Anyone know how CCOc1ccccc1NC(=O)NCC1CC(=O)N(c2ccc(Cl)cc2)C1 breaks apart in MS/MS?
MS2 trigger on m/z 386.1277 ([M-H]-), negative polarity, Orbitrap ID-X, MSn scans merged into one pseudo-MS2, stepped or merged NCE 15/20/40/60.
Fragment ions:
41.998 : 61 [CNO-]
82.030 : 5 [C4H4NO-]
96.046 : 3 [C5H6NO-]
107.037 : 17
108.045 : 32 [C6H6NO-]
126.012 : 24 [C6H5ClN-]
136.076 : 7 [C8H10NO-]
166.043 : 47 [C9H9ClN-]
223.064 : 100 [C11H12ClN2O-]
249.044 : 4 [C12H10ClN2O2-]
